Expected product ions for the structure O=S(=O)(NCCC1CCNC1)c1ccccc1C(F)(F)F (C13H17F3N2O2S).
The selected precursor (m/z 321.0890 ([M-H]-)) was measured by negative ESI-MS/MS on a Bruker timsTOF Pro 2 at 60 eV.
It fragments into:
strong (>30%): 145.027 [C7H4F3-]
medium (5-30%): 63.962 [O2S-] 64.971 [HO2S-] 68.997 [CF3-] 141.001 [C6H5O2S-] 147.048 [C6H11O2S-] 147.052 148.056
weak (<5%): 160.036 161.020 215.097 217.124
Ion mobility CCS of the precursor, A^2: 167.0
